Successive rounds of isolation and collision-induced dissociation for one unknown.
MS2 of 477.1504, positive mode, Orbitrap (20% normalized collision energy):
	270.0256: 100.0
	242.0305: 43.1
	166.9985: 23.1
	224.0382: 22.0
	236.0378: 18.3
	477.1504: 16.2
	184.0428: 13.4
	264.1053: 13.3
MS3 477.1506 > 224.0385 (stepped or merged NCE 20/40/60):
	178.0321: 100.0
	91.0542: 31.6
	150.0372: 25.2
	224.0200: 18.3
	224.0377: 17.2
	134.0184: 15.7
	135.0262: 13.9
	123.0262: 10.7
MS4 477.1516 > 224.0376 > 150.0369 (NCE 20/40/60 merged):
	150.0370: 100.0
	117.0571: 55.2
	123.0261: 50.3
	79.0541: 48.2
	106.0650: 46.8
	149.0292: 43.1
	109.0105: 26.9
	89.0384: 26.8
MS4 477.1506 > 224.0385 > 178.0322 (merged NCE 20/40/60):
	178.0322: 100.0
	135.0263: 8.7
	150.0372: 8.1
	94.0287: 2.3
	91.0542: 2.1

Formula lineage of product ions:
C23H29N2O5S2+ -(C13H19NO2S)-> C10H10NO3S+ -(C2H2O3)-> C8H8NS+
C23H29N2O5S2+ -(C13H19NO2S)-> C10H10NO3S+ -(CH2O2)-> C9H8NOS+
What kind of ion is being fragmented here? [M+H]+. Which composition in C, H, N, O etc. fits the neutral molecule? C23H28N2O5S2. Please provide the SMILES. CCOC(=O)C(CCc1ccccc1)NC1CSC(c2cccs2)CN(CC(=O)O)C1=O. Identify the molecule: Temocapril.
